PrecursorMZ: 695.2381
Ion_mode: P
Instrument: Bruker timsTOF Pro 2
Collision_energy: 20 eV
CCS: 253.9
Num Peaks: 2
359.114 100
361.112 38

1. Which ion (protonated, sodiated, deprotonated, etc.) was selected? [2M+Na]+
2. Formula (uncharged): C17H21ClN2O3
